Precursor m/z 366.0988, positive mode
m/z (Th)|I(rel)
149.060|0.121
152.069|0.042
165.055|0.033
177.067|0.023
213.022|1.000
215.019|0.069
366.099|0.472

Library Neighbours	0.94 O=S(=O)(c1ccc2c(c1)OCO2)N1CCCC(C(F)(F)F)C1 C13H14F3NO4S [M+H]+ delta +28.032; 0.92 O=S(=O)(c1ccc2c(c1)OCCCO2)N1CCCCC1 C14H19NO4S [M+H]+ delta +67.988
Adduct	[M+H]+
Candidate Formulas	C11H24ClNO8S (+1.1 ppm), C15H18F3NO4S (+1.8 ppm), C15H17Cl2N7 (-2.0 ppm), C11H17F2N7OS2 (+3.1 ppm), C13H15F4N5OS (-5.0 ppm); 114 CHNOPSFCl formulas within 10 ppm
Formula	C15H18F3NO4S
Precursor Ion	C15H19F3NO4S+
Smiles	O=S(=O)(c1ccc2c(c1)OCCCO2)N1CCCC(C(F)(F)F)C1
Instrument	Bruker timsTOF Pro 2
Collision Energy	20 eV
Ccs	172.7
